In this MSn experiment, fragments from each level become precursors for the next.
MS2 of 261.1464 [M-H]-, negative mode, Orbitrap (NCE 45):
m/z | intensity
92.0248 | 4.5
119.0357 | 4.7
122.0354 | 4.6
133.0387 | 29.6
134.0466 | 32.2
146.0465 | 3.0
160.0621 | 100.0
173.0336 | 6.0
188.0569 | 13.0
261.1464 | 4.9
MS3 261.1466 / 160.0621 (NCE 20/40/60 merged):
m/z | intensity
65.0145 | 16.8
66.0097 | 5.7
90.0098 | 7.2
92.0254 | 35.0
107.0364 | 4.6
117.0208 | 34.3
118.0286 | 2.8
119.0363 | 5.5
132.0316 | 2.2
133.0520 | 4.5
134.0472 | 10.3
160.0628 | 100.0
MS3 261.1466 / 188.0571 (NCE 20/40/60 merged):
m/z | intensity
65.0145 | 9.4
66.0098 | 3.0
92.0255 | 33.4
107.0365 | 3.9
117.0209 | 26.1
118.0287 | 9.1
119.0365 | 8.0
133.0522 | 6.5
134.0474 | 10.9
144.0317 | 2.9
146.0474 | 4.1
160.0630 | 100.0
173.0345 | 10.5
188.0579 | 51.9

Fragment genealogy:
C12H17N6O-, minus C5H11NO gives C7H6N5-
C12H17N6O-, minus C4H11N gives C8H6N5O-
formula	C12H18N6O
smiles	C(C)(Nc1ncnc2nc[nH]c12)C(=O)NC(C)(C)C
